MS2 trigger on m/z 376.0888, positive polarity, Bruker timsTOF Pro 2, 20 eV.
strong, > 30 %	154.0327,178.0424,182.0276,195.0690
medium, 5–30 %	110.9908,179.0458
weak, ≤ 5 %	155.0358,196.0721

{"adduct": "[M+H]+", "candidate_formulas": "C18H18ClN3O2S (+1.9 ppm), C24H10FN3O (+2.0 ppm), C12H14FN5O8 (-3.0 ppm), C18H12F3N3O3 (-4.1 ppm), C15H13F4N3O4 (-7.2 ppm); 135 CHNOPSFCl formulas within 10 ppm", "formula": "C18H18ClN3O2S", "fragments": "195.0690 C10H12ClN2+, 182.0276 C8H8NO2S+, 178.0424 C10H9ClN+, 154.0327 C7H8NOS+, 110.9908 C5H3OS+", "groups": "amide; benzene ring; indole; thiophene; aryl chloride", "smiles": "c1(CCNC(=O)C(C)NC(=O)c2cccs2)c[nH]c2ccc(Cl)cc12"}
